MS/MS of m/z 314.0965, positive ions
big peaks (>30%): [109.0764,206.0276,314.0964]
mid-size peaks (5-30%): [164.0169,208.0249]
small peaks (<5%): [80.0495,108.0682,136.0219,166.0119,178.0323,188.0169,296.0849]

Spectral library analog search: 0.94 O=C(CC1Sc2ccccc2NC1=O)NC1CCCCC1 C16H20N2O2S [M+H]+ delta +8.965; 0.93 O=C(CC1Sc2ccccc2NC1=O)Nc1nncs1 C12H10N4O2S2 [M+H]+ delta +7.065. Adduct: [M+H]+. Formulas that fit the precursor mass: C13H16FN3O3S (-1.3 ppm), C16H15N3O2S (+2.3 ppm), C18H16ClNO2 (+7.2 ppm), C13H17Cl2N5 (+10.0 ppm); 52 CHNOPSFCl formulas within 10 ppm. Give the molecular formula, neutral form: C16H15N3O2S. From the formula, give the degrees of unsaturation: 11. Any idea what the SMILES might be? O=C(CC1Sc2ccccc2NC1=O)NCc1ccncc1. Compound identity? 2-(3-oxo-3,4-dihydro-2H-1,4-benzothiazin-2-yl)-N-[(pyridin-4-yl)methyl]acetamide. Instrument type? Bruker timsTOF Pro 2. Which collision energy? 20 eV. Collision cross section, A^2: 176.0.
